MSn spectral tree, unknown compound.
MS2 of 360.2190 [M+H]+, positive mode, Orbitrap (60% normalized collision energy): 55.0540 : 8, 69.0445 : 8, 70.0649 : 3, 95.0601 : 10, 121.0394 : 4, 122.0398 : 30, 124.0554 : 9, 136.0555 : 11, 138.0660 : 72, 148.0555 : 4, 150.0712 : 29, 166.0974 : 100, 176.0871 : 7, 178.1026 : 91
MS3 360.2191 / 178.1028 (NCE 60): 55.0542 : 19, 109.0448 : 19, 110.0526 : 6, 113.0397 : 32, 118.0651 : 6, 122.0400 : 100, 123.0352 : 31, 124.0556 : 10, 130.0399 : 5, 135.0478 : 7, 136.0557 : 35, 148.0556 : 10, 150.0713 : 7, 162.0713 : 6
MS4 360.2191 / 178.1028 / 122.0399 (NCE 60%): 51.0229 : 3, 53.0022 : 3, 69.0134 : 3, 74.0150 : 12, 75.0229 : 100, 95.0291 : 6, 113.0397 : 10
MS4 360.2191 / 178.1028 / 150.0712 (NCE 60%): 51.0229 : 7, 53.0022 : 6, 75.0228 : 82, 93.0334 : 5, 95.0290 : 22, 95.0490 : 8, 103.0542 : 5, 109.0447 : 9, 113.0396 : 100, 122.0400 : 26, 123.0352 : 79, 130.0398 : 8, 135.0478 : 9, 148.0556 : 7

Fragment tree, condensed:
C19H27FN5O+, minus C8H14N4O gives C11H13FN+, minus C4H8 gives C7H5FN+
C19H27FN5O+, minus C8H14N4O gives C11H13FN+, minus C2H4 gives C9H9FN+
Provide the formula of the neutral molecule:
C19H26FN5O
Inferred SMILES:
CCn1nc(C)c(NC(=O)NC2CCCN(c3ccccc3F)C2)c1C
